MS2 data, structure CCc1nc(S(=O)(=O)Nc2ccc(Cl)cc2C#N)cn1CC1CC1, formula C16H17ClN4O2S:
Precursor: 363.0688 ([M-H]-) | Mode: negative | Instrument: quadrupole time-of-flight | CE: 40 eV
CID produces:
STRONG, over 30%:
149.999; 363.069
MEDIUM, 5 to 30%:
148.991; 169.052; 197.966; 207.068; 208.076; 229.029; 243.043; 244.051; 307.004; 321.021
